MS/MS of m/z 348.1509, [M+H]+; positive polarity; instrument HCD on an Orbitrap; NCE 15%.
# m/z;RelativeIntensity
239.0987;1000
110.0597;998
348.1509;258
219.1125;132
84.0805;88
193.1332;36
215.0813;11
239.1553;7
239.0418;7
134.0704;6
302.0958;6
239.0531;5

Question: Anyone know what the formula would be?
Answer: C18H19F2N3O2
Question: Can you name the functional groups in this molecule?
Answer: urea, benzene ring, pyridine, piperidine, aryl fluoride
Question: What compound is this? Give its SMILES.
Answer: Cc1cccc(OC2CCN(C(=O)Nc3c(F)cccc3F)CC2)n1
